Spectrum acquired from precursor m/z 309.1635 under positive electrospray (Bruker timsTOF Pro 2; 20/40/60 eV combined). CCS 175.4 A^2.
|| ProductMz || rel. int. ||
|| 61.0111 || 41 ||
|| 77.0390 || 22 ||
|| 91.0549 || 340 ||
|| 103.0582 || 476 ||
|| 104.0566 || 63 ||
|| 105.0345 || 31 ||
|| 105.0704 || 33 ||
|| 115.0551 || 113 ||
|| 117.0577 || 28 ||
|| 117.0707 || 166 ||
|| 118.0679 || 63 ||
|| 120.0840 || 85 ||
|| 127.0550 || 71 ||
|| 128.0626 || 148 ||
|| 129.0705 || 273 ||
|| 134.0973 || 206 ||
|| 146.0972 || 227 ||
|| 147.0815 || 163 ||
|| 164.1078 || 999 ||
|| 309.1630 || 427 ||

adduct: [M+H]+
formula: C16H24N2O2S
fragments: 164.1078 C10H14NO+, 146.0972 C10H12N+, 129.0705 C10H9+, 103.0582 C5H11S+, 91.0549 C7H7+
diagnostic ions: 91.0549 = benzyl/tropylium
smiles: CCC(CSC)NC(=O)NC1CCOC1c1ccccc1
